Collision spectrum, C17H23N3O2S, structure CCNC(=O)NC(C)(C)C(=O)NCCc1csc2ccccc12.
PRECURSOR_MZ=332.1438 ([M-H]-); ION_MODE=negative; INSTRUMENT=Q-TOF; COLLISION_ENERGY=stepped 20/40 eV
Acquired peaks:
101.0740 ... 0.049 C4H9N2O-
147.0266 ... 0.166 C9H7S-
147.0314 ... 0.141
148.0253 ... 0.022
261.1087 ... 1.000 C14H17N2OS-
261.1167 ... 0.138
Ion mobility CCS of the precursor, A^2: 185.5
